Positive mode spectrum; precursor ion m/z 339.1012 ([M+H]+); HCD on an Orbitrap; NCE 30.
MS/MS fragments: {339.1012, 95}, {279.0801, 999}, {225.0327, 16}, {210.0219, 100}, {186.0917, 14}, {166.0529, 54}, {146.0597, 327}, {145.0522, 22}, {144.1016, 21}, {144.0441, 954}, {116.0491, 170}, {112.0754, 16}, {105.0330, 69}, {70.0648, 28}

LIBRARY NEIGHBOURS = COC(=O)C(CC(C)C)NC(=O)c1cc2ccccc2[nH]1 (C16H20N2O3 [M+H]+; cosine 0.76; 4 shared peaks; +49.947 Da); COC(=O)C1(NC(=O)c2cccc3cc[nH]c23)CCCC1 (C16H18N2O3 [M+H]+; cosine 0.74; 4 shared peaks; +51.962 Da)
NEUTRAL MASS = 338.0936
CANDIDATE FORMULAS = C14H24FO2PS2 (0.0 ppm), C11H14F4N6S (+0.7 ppm), C15H18N2O5S (+0.8 ppm), C12H16F2N2O7 (+4.0 ppm); 51 CHNOPSFCl formulas within 5 ppm
FORMULA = C15H18N2O5S
FRAGMENTS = 279.0801 C13H15N2O3S+, 210.0219 C9H8NO3S+, 146.0597 C9H8NO+, 144.0441 C9H6NO+, 116.0491 C8H6N+
RDBE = 8
GROUPS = ester; methoxy; sulfonamide; benzene ring
SMILES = COC(=O)C(NS(=O)(=O)c1cnc(-c2ccccc2)o1)C(C)C
